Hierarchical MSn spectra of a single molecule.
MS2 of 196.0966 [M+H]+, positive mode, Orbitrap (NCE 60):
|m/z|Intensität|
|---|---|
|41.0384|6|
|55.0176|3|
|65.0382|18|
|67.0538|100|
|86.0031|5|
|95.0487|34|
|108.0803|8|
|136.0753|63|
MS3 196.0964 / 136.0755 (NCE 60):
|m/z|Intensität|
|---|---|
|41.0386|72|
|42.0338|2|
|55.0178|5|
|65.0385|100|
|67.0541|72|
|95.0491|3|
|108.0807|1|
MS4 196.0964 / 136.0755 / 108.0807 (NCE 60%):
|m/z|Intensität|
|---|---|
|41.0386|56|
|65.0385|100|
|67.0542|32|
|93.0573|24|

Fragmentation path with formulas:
C10H14NO3+, minus C2H4O2 gives C8H10NO+, minus CO gives C7H10N+
formula	C10H13NO3
smiles	Cc1nc2c(o1)CCCC2CC(=O)O
